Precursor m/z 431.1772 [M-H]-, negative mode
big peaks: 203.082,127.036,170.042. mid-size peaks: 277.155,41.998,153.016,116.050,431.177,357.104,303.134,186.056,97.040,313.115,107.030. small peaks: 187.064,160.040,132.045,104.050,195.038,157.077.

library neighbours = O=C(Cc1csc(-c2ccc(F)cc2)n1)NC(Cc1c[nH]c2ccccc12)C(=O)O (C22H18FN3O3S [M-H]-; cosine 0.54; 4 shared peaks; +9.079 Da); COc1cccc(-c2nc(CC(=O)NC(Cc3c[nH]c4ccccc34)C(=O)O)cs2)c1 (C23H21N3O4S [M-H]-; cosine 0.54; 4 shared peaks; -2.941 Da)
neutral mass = 432.1861
formula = C23H26F2N2O4
fragments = 303.134 C16H19N2O4-, 277.155 C15H21N2O3-, 203.082 C11H11N2O2-, 170.042 C8H6F2NO-, 153.016 C8H3F2O-, 127.036 C7H5F2-, 116.050 C8H6N-, 41.998 CNO-
class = Amino acids, peptides, and analogues
smiles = CC(NC(=O)Cc1cc(F)cc(F)c1)C(=O)NC(C(=O)OC(C)(C)C)c1ccccc1
name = dapt
instrument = Orbitrap ID-X
collision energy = merged NCE 20/30/60
